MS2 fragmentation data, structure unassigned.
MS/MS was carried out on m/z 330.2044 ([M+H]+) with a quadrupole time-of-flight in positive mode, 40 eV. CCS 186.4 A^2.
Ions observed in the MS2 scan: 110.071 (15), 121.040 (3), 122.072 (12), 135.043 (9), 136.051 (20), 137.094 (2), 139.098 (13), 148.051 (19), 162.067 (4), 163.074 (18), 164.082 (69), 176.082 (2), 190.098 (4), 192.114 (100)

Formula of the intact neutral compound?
C16H23N7O
Q: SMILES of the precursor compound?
c1nnc(CNC(=O)Nc2ccc(N(CC)CC)nc2)n1C1CC1
Name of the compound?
3-[(4-cyclopropyl-4H-1,2,4-triazol-3-yl)methyl]-1-[6-(diethylamino)pyridin-3-yl]urea
